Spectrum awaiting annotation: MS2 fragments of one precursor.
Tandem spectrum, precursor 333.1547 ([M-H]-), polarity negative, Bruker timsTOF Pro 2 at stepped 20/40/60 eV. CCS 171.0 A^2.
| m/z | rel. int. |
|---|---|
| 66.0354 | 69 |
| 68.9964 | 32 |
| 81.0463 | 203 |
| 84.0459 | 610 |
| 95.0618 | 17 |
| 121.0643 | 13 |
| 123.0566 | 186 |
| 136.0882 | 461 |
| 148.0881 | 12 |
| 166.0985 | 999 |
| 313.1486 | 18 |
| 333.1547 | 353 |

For [M-H]- the neutral molecule weighs 333.1547 + 1.0073 = 334.1620.
Of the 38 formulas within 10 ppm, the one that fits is C14H21F3N4O2 (+0.9 ppm, RDBE 5).
Breaking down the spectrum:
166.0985 C8H12N3O-, loss of C6H8F3NO
136.0882 C7H10N3-, loss of C7H10F3NO2
123.0566 C6H7N2O-, loss of C8H13F3N2O
84.0459 C4H6NO-, loss of C10H14F3N3O
81.0463 C4H5N2-, loss of C10H15F3N2O2
68.9964 CF3-, loss of C13H20N4O2
66.0354 C4H4N-, loss of C10H16F3N3O2
Fragments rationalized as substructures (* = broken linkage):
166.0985 *N1CCOC(c2ccnn2C)C1
84.0459 *C1CN(*)CCO1
81.0463 *c1ccnn1C
68.9964 *C(F)(F)F
Match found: C14H21F3N4O2 / CC(C)C(NC(=O)N1CCOC(c2ccnn2C)C1)C(F)(F)F
